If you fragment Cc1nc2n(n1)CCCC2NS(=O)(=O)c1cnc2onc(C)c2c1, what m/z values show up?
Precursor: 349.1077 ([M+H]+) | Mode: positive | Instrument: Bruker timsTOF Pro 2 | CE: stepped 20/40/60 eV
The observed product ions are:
> 68.049|12
> 69.044|4
> 105.070|5
> 136.087|100
> 349.108|100
